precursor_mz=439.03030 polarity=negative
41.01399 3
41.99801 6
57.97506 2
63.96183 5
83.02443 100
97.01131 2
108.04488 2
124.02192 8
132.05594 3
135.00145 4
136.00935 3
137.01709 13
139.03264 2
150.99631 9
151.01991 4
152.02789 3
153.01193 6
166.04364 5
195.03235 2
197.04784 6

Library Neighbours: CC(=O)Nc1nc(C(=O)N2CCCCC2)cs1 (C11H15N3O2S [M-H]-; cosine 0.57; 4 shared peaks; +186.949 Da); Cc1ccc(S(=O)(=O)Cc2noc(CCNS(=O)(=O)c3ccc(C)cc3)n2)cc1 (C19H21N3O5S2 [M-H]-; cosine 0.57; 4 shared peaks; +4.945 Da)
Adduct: [M-H]-
Candidate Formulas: C17H17ClN4O4S2 (-0.9 ppm), C22H16O6S2 (-2.8 ppm), C18H12N6O4S2 (+3.3 ppm), C22H8N4O7 (-3.9 ppm), C11H13ClF4N4O8 (+4.0 ppm); 184 CHNOPSFCl formulas within 5 ppm
Formula: C17H17ClN4O4S2
Precursor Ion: C17H16ClN4O4S2-
Diagnostic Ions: 41.99801 = cyanate
Groups: amide; sulfonamide; benzene ring; thiophene; aryl chloride
Smiles: Cc1nc(-c2cc(S(=O)(=O)NCC(=O)NCc3ccccc3Cl)c(C)s2)no1
Name: N-[(2-CHLOROPHENYL)METHYL]-2-[2-METHYL-5-(5-METHYL-1,2,4-OXADIAZOL-3-YL)THIOPHENE-3-SULFONAMIDO]ACETAMIDE
Instrument: Orbitrap ID-X
Collision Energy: NCE 60
